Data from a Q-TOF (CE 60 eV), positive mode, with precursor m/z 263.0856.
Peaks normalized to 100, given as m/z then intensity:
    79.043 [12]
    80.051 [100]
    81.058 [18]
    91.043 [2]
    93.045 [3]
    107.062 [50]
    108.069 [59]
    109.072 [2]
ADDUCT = [M+H]+
FORMULA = C13H14N2O2S
SMILES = N(c1cnccc1C)S(=O)(=O)c1ccccc1C
NAME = 2-methyl-N-(4-methylpyridin-3-yl)benzene-1-sulfonamide
